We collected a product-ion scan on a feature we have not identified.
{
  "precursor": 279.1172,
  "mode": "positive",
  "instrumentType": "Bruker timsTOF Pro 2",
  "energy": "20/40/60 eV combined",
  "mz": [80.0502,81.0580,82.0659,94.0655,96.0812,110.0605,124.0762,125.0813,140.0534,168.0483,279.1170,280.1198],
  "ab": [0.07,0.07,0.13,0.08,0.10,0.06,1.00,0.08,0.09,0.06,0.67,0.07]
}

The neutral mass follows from [M+H]+ as 279.1172 - 1.0073 = 278.1099 Da.
How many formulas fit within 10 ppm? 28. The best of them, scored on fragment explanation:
C11H19FN2O3S -0.4 ppm, 92%
C14H18N2O2S +3.7 ppm, 92%
C11H22N2O2S2 -8.4 ppm, 88%
C7H15FN8OS +9.2 ppm, 92%
Rather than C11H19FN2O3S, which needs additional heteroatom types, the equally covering C14H18N2O2S is selected (+3.7 ppm, RDBE 7).
Reading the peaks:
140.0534 C7H10NS+, loss of C7H9NO2
124.0762 C7H10NO+, loss of C7H9NOS
96.0812 C6H10N+, loss of C8H9NO2S
94.0655 C6H8N+, loss of C8H11NO2S
82.0659 C5H8N+, loss of C9H11NO2S
81.0580 C5H7N+, loss of C9H12NO2S
80.0502 C5H6N+, loss of C9H13NO2S
Fragment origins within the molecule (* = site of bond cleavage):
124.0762 *Cc1ncc(C(C)C)o1
Record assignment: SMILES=CC(C)c1cnc(Cn2c3c(sc2=O)CCCC3)o1; formula=C14H18N2O2S
